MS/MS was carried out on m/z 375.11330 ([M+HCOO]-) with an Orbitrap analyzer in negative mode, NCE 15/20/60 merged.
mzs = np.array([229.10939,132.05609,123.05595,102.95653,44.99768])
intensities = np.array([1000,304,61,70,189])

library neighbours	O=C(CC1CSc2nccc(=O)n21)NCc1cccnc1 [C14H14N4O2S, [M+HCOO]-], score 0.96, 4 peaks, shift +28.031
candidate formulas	C16H18N4O2S (+0.2 ppm), C17H24Cl2O2 (-0.7 ppm), C13H16F6N2O (-4.8 ppm), C13H24F2O3S2 (+4.9 ppm); 33 CHNOPSFCl formulas within 5 ppm
formula	C16H18N4O2S
fragments	229.10939 C12H13N4O-; 123.05595 C6H7N2O-
rdbe	10
